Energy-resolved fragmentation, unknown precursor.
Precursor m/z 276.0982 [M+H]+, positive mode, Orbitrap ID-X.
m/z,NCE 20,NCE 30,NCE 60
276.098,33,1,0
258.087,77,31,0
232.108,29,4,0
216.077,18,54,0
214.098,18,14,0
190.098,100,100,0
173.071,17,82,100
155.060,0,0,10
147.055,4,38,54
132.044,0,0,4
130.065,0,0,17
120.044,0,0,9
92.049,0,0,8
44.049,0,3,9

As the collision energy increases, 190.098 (C10H12N3O+) gives way to 173.071 (C10H9N2O+) as the dominant ion.
Question: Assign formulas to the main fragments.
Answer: 258.087 C13H12N3O3+; 232.108 C12H14N3O2+; 216.077 C11H10N3O2+; 214.098 C12H12N3O+; 190.098 C10H12N3O+; 173.071 C10H9N2O+; 147.055 C8H7N2O+
Question: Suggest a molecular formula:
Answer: C13H13N3O4
Question: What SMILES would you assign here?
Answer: CC(NC(=O)CC(=O)O)c1nc(=O)c2ccccc2[nH]1
